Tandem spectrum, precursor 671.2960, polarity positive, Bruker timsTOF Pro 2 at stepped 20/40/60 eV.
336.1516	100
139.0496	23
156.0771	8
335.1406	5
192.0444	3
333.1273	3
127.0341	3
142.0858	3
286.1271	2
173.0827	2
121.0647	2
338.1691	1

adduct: [2M+H]+
neutral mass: 335.1445
formula: C17H19F2N3O2
precursor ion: C34H39F4N6O4+
fragments: 336.1516 C17H20F2N3O2+; 156.0771 C6H10N3O2+; 139.0496 C6H7N2O2+
rdbe: 9
smiles: COc1cc(C(=O)NCC2(c3c(F)cccc3F)CCC2)nn1C
